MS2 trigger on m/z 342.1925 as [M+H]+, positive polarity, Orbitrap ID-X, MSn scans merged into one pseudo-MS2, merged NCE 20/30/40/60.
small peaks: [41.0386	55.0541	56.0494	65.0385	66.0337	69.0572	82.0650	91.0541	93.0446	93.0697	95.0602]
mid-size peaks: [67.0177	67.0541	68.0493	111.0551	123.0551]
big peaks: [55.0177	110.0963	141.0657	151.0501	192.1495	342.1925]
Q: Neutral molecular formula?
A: C18H23N5O2
Q: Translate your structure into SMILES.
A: Cc1cnn(C2CC3CCC(C2)N3C(=O)Cn2cnc(C)cc2=O)c1
